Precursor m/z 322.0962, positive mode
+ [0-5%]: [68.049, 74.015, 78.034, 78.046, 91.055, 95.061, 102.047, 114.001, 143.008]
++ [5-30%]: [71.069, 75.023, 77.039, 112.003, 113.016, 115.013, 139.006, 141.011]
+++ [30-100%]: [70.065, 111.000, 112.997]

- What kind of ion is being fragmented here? [M+H]+
- Monoisotopic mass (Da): 321.0880
- Neutral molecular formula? C15H16ClN3O3
- Name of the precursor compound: 3-(4-chlorophenoxy)-1-[2-(1,2,4-oxadiazol-3-yl)pyrrolidin-1-yl]propan-1-one
- Deduced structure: O=C(CCOc1ccc(Cl)cc1)N1CCCC1c1ncon1
- Which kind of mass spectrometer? Bruker timsTOF Pro 2
- CE: 60 eV
- CCS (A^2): 174.2
